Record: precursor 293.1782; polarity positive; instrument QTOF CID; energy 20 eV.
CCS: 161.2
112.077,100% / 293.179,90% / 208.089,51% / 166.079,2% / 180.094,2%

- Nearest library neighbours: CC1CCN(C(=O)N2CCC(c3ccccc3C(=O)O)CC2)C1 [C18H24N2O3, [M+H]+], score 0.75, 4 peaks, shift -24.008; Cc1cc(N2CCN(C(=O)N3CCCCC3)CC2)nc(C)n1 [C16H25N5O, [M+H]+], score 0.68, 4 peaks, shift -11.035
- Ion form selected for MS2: [M+H]+
- Anyone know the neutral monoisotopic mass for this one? 292.1699
- From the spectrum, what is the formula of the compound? C15H21FN4O
- Assigned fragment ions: 208.089 C10H11FN3O+, 112.077 C6H10NO+
- Identify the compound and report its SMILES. O=C(N1CCCCC1)N1CCN(c2ncccc2F)CC1
- Proper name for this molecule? 1-(3-fluoropyridin-2-yl)-4-(piperidine-1-carbonyl)piperazine
